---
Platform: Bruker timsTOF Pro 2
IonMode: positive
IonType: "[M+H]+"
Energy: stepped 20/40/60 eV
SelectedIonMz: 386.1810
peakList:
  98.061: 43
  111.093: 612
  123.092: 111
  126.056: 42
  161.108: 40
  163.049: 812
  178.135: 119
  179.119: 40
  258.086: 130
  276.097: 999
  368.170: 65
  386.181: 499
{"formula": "C17H22F3N5O2", "groups": "amide, pyrazole, trifluoromethyl", "smiles": "FC(F)(F)c1cc(C)n(CC(=O)NC2CCOC2c2c(C)nn(C)c2C)n1"}
